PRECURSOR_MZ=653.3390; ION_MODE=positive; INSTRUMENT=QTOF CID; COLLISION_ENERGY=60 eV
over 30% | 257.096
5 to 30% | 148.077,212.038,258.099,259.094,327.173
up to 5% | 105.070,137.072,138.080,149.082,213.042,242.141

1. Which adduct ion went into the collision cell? [2M+H]+
2. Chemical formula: C16H26N2O3S
3. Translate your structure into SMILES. CCN(C(=O)c1ccc(S(=O)(=O)N(C)C)cc1)C(C)C(C)C
